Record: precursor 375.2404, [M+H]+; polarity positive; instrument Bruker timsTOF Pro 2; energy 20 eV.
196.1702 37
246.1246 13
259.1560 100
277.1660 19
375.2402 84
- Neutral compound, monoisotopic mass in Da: 374.2318
- What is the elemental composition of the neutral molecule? C20H30N4O3
- Assign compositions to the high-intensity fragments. 277.1660 C14H21N4O2+, 259.1560 C14H19N4O+, 246.1246 C13H16N3O2+, 196.1702 C12H22NO+
- What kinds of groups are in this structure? amide; pyridine; piperidine
- SMILES: CC(C)C(C)C(=O)N1CCCCC1CN(C)C(=O)c1cccc(C(N)=O)n1
- Which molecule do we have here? N2-{[(2R)-1-(2,3-dimethylbutanoyl)piperidin-2-yl]methyl}-N2-methylpyridine-2,6-dicarboxamide
